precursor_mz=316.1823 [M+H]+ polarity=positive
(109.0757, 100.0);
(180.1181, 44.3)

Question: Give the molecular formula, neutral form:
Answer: C18H22FN3O
Question: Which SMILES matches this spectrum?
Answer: Cc1n[nH]c(C)c1CC(=O)N1CCC(c2ccccc2F)CC1
Question: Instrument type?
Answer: Orbitrap ID-X
Question: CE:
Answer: NCE 45%
